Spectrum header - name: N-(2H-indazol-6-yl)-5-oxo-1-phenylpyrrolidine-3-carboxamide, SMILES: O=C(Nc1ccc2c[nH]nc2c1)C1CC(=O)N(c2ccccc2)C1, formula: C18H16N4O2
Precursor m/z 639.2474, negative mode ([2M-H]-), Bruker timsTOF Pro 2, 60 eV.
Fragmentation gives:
171.058 Th / 0.03
184.055 Th / 0.07
186.068 Th / 0.13
214.062 Th / 1.00
215.062 Th / 0.06
319.118 Th / 0.05
